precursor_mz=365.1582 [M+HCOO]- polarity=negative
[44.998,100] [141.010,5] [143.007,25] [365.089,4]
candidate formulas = C14H20N6O3 (+1.0 ppm), C11H21FN6O4 (-2.6 ppm), C12H25N4O4P (-4.2 ppm); 16 CHNOPSFCl formulas within 5 ppm
formula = C14H20N6O3
smiles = CCn1nnc2c(=O)n(CC(=O)N3CC(C)OC(C)C3)cnc21
instrument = Orbitrap ID-X
collision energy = NCE 15/20/60 merged
